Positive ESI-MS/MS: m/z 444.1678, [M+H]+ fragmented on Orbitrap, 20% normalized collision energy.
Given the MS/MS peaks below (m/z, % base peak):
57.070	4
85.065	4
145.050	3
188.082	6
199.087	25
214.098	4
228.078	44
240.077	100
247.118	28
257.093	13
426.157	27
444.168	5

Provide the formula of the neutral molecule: C24H21N5O4. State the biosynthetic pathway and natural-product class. Alkaloids > Anthranilic acid alkaloids. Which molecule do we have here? Cottoquinazoline F. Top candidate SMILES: CC1NC2N(C1=O)c1ccccc1C21CC2C(=O)N(C)C(O1)c1nc3ccccc3c(=O)n12. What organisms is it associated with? Aspergillus fischeri.
